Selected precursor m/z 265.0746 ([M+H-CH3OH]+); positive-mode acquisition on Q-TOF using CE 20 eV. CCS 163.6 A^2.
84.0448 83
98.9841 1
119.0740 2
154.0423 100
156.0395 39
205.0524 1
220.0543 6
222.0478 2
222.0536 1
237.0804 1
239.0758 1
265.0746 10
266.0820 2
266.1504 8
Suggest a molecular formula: C14H17ClN2O3
Main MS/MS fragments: 220.0543 C12H11ClNO+; 154.0423 C8H9ClN+; 84.0448 C4H6NO+
Annotated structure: COC(CNC(=O)C1CCC(=O)N1)c1cccc(Cl)c1
Assigned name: (2R)-N-[2-(3-chlorophenyl)-2-methoxyethyl]-5-oxopyrrolidine-2-carboxamide
